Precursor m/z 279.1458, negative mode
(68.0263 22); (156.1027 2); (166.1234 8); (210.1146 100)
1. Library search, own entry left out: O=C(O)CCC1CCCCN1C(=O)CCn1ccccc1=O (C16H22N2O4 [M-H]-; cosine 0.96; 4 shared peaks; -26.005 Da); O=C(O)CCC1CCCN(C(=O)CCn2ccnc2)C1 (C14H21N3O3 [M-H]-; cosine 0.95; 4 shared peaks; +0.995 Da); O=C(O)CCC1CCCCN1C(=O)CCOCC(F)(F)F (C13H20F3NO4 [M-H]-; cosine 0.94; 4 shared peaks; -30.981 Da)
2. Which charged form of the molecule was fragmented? [M-H]-
3. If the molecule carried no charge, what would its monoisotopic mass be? 280.1535
4. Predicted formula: C13H20N4O3
5. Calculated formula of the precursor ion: C13H19N4O3-
6. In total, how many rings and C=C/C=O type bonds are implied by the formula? 6
7. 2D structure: O=C(O)CCC1CCCCN1C(=O)CCn1cncn1
8. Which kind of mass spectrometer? Bruker timsTOF Pro 2
9. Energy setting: 20 eV
10. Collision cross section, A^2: 165.5
